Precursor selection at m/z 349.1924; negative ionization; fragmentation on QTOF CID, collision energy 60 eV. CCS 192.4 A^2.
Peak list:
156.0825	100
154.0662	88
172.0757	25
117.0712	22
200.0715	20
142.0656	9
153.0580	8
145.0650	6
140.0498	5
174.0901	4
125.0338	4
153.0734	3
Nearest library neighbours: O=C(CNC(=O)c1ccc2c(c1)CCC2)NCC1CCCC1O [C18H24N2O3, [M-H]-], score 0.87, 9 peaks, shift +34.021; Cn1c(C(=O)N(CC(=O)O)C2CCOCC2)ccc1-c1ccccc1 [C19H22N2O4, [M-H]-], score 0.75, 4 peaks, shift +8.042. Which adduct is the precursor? [M-H]-. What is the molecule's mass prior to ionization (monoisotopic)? 350.1994. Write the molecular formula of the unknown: C22H26N2O2. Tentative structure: CC(NC(=O)CNC(=O)c1ccc2c(c1)CCC2)C(C)c1ccccc1.
